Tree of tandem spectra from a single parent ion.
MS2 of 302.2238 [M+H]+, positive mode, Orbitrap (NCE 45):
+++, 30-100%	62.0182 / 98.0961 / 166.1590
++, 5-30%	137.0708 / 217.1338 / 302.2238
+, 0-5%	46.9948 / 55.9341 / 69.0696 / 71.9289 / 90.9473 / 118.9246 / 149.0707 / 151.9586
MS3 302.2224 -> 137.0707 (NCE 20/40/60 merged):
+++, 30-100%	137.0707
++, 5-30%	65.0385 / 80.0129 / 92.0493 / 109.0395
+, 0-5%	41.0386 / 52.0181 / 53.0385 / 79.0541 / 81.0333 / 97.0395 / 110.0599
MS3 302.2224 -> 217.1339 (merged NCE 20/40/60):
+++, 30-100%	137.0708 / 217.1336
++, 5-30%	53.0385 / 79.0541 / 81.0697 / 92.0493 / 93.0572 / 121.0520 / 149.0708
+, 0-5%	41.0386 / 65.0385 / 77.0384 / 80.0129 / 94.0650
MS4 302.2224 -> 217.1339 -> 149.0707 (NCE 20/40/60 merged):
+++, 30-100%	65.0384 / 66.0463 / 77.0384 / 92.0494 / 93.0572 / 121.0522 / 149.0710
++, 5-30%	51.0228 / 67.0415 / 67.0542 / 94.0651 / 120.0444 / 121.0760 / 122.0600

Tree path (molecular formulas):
C18H28N3O+ -(C11H19N)-> C7H9N2O+
C18H28N3O+ -(C5H11N)-> C13H17N2O+ -(C5H8)-> C8H9N2O+
1. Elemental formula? C18H27N3O
2. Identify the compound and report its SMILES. c1(=O)ccc(C2CC2)nn1CC1CCN(C2CCCC2)CC1
